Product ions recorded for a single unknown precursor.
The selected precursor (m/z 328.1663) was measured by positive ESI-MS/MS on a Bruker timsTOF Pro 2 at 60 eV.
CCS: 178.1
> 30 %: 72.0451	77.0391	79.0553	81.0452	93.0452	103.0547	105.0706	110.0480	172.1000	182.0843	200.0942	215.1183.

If [M+H]+ is correct, the neutral compound is 328.1663 - 1.0073 = 327.1590 Da.
The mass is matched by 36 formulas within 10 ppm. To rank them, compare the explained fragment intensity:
C18H21N3O3 +2.2 ppm, 100%
C11H21N9OS +0.1 ppm, 95%
C12H22N7O2P +5.4 ppm, 95%
C11H18FN9O2 +7.0 ppm, 95%
C13H19F2N7O -8.8 ppm, 95%
Top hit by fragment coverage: C18H21N3O3 [+2.2 ppm, RDBE 10]
Sub-formulas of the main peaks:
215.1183 C13H15N2O+, loss of C5H7NO2
110.0480 C5H6N2O+, loss of C13H16NO2
105.0706 C8H9+, loss of C10H13N3O3
81.0452 C4H5N2+, loss of C14H17NO3
77.0391 C6H5+, loss of C12H17N3O3; phenyl
Substructures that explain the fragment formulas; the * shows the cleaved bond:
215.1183 *Nc1cccnc1Oc1cccc(C)c1C
110.0480 *Nc1cccnc1O*
105.0706 *c1cccc(C)c1C
Structure: CC(=O)NCCC(=O)Nc1cccnc1Oc1cccc(C)c1C (C18H21N3O3).
